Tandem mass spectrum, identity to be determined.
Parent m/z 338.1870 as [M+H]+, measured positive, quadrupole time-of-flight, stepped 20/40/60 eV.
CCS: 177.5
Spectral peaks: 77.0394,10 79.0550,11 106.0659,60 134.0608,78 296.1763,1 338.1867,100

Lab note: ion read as [M+H]+, so M = 338.1870 - 1.0073 = 337.1797 Da.
Of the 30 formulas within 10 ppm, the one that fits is C20H23N3O2 (+2.1 ppm, RDBE 11).
Sub-formulas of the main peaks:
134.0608 C8H8NO+, loss of C12H16N2O
106.0659 C7H8N+, loss of C13H16N2O2
79.0550 C6H7+, loss of C14H17N3O2
77.0394 C6H5+, loss of C14H19N3O2; phenyl
For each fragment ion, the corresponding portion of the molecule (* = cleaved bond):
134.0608 *C(=O)c1ccc(C)nc1C
106.0659 *c1ccc(C)nc1C
79.0550 *c1ccccc1*
77.0394 *c1ccccc1*
Match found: C20H23N3O2 / CC(=O)N1CC(C)CN(C(=O)c2ccc(C)nc2C)c2ccccc21
